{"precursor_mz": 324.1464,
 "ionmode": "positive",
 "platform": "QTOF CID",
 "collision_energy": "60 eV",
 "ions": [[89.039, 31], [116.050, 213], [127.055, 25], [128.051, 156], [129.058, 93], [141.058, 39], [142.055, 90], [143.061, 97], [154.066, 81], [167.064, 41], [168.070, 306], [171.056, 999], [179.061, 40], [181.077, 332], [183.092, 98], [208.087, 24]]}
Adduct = [M+H]+
Formula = C17H17N5O2
Smiles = Cc1c(C(=O)NC2CCC2O)nnn1-c1cccc2ncccc12
Name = rac-N-[(1R,2R)-2-hydroxycyclobutyl]-5-methyl-1-(quinolin-5-yl)-1H-1,2,3-triazole-4-carboxamide
